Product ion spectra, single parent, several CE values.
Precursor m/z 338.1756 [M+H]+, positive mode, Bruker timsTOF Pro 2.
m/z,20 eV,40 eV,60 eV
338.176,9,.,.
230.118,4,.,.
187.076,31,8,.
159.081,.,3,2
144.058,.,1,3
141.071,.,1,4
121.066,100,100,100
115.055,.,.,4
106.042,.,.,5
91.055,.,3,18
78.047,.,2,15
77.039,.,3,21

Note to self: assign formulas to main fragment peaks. 187.076 C12H11O2+; 121.066 C8H9O+; 91.055 C7H7+; 78.047 C6H6+; 77.039 C6H5+
Which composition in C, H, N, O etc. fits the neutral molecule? C21H23NO3
Deduced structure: COc1ccc(CN(C)C(=O)C2CC23CCOc2ccccc23)cc1
Compound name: (3'R,4S)-N-[(4-methoxyphenyl)methyl]-N-methyl-2,3-dihydrospiro[1-benzopyran-4,1'-cyclopropane]-3'-carboxamide
